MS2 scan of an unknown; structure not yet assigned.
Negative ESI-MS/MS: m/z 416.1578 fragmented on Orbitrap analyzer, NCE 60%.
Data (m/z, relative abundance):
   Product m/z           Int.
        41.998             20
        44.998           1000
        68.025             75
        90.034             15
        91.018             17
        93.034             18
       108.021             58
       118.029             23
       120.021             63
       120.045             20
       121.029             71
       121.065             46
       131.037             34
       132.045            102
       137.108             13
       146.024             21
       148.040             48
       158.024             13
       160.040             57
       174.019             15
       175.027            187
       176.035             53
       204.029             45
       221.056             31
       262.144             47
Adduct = [M+HCOO]-
Precursor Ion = C19H22N5O6-
Formula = C18H21N5O4
Groups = amide, benzene ring, piperidine
Smiles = O=C(NCC(=O)N1CCC(Cn2ccnn2)CC1)c1ccc2c(c1)OCO2
